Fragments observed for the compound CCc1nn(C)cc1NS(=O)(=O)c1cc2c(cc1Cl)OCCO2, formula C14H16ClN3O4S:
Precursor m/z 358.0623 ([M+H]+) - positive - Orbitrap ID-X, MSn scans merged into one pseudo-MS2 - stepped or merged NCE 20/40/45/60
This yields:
42.034 18
56.049 26
70.052 51
84.068 54
110.071 19
124.087 64
125.094 28
358.062 100
